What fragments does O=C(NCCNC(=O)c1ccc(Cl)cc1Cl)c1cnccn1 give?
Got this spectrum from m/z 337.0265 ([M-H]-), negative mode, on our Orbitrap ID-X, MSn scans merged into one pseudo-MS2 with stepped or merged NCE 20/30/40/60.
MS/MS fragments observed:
STRONG: 41.998 [CNO-],191.056 [C8H7N4O2-],337.025 [C14H11Cl2N4O2-]
MEDIUM: 144.961 [C6H3Cl2-]
WEAK: 122.035 [C5H4N3O-]
